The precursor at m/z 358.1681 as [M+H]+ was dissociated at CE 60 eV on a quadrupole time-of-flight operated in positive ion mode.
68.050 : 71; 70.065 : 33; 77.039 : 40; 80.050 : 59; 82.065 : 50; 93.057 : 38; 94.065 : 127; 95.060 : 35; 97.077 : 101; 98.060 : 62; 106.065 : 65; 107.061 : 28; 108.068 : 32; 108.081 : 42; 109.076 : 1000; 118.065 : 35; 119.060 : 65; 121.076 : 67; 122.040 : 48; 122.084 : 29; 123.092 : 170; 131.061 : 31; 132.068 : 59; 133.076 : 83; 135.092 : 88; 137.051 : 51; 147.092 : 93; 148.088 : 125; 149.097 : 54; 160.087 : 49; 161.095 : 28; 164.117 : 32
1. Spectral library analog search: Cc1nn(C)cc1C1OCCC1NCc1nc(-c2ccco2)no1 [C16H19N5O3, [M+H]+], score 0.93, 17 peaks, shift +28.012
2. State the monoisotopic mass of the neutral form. 357.1601
3. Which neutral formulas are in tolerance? C10H22ClF2N9O (+1.2 ppm), C18H20FN5O2 (+2.0 ppm), C18H28FNOS2 (+3.3 ppm), C14H26ClF2N3O3 (-6.3 ppm), C18H25F2NO2S (+9.6 ppm); 53 CHNOPSFCl formulas within 10 ppm
4. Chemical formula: C18H20FN5O2
5. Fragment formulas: 123.092 C7H11N2+; 109.076 C6H9N2+; 94.065 C6H8N+
6. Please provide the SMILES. Cc1nn(C)cc1C1OCCC1NCc1nc(-c2ccccc2F)no1
